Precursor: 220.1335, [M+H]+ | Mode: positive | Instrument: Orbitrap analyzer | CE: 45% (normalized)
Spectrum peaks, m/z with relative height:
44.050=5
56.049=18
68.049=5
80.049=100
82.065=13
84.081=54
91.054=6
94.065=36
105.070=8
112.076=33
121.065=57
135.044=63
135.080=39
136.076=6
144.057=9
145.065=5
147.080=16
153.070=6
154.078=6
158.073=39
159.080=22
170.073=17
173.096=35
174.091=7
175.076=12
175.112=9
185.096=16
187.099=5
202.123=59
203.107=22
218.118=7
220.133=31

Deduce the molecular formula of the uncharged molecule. C13H17NO2
Best-matching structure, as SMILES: COc1ccc(C(=O)C2CCNCC2)cc1
